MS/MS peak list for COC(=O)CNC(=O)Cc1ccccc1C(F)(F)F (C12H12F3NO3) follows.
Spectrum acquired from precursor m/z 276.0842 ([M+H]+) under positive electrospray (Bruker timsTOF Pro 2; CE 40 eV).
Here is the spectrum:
90.056	27	C3H8NO2+
109.046	156
137.041	27
139.037	26
146.041	56
148.057	100
159.043	999	C8H6F3+
168.063	32
Ion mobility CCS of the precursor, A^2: 152.9
